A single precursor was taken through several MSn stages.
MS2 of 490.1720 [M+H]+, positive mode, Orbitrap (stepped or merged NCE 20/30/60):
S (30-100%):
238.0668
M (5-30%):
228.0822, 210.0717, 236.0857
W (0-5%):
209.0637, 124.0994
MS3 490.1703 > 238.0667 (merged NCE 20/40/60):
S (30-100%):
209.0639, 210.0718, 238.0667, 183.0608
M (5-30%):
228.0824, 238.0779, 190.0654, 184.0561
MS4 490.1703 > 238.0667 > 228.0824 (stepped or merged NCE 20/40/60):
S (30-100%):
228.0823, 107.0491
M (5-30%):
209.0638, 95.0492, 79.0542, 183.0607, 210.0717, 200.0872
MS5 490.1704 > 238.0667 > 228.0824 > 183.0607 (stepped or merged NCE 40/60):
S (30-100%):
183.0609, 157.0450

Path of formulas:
C26H25FN5O2S+ -(C11H16N4OS)-> C15H9FNO+
FORMULA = C26H24FN5O2S
SMILES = O=C(c1ccc2c(ccn2-c2ccc(F)cc2)c1)N1CC(N2CCN(C(=O)c3nccs3)CC2)C1
